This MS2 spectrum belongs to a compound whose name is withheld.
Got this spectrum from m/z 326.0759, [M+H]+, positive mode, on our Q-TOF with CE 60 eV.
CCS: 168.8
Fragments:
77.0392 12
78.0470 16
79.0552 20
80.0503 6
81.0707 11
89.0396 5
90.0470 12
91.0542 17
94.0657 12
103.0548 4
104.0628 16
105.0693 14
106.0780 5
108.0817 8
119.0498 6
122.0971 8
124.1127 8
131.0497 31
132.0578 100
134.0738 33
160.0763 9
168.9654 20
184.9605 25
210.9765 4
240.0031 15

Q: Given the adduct [M+H]+, what is the neutral mass? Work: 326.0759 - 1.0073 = 325.0686 Da.
The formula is C15H20BrNO2 (+2.7 ppm, RDBE 6).
My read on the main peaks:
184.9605 C7H6BrO+, loss of C8H15NO
134.0738 C9H10O+, loss of C6H11BrNO
132.0578 C9H8O+, loss of C6H13BrNO
131.0497 C9H7O+, loss of C6H14BrNO
79.0552 C6H7+, loss of C9H14BrNO2
Product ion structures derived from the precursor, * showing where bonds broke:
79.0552 *CCC1(*)CCC1
Identification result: 1-[2-(8-bromo-2,3,4,5-tetrahydro-1,4-benzoxazepin-4-yl)ethyl]cyclobutan-1-ol (C15H20BrNO2) with SMILES C(CC1(O)CCC1)N1CCOc2cc(Br)ccc2C1.
